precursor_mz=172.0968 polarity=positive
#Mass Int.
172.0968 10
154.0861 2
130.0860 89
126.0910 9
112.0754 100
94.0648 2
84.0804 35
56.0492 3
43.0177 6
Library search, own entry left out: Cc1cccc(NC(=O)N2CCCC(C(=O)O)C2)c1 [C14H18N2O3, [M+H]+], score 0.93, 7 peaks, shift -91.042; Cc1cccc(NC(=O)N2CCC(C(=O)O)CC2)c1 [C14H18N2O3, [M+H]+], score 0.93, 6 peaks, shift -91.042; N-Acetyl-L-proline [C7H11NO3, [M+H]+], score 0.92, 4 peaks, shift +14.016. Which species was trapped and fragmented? [M+H]+. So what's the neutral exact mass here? 171.0895. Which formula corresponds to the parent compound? C8H13NO3. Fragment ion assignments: 130.0860 C6H12NO2+; 126.0910 C7H12NO+; 112.0754 C6H10NO+; 84.0804 C5H10N+; 43.0177 C2H3O+. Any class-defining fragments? 84.0804 = tetrahydropyridinium (piperidine type). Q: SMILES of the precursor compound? CC(=O)N1CCC(C(=O)O)CC1. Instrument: Orbitrap ID-X. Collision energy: NCE 30.
